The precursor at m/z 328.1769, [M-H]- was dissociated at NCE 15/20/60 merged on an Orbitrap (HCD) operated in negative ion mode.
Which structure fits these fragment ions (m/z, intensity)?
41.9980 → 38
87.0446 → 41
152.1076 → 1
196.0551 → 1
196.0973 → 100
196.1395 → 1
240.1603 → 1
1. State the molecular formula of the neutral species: C16H27NO6
2. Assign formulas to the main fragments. 196.0973 C10H14NO3-; 87.0446 C4H7O2-; 41.9980 CNO-
3. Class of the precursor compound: Amino acids, peptides, and analogues
4. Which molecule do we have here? Gabapentin enacarbil
5. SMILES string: C1CCCC(CNC(=O)OC(C)OC(=O)C(C)C)(CC(=O)O)C1
